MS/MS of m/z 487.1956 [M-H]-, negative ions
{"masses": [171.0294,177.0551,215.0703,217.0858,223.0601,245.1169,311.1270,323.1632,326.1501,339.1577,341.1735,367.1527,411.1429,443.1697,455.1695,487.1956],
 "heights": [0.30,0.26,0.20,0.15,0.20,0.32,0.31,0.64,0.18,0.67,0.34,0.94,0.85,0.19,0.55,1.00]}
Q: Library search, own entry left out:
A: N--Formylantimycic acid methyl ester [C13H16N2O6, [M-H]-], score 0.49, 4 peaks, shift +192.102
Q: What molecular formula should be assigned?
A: C26H32O9
Q: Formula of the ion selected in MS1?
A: C26H31O9-
Q: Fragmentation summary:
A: 411.1429 C23H23O7-; 367.1527 C22H23O5-; 339.1577 C21H23O4-
Q: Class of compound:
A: Steroid lactones
Q: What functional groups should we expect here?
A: ester; lactone; ketone; alcohol; methoxy
Q: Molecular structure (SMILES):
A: C=C1CC2C3(C)C(=C(O)C(=O)C2(C)C2(C(=O)OC)C(=O)C(C)OC(=O)C12C)C(C)(C)C(=O)CC3O
Q: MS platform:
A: Orbitrap ID-X
Q: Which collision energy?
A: NCE 20/45/60 merged
